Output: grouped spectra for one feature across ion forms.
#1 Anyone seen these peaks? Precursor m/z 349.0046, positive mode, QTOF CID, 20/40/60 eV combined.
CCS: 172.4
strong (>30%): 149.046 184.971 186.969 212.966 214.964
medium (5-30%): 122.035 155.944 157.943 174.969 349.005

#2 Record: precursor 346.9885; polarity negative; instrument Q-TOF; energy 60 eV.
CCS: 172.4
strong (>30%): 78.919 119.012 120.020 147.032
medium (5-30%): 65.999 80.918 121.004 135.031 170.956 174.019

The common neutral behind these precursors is 347.9973 from 349.0046 as [M+H]+, 347.9958 from 346.9885 as [M-H]-.
What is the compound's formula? C12H9BrN6O2
Main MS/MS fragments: from the [M-H]- precursor, 170.956 C5H4BrN2-, 147.032 C6H3N4O-, 135.031 C5H3N4O-, 120.020 C5H2N3O-, 78.919 Br-
Predicted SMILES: c1cc(NC(=O)Cn2[nH]cc3c(=O)ncnc2-3)ncc1Br
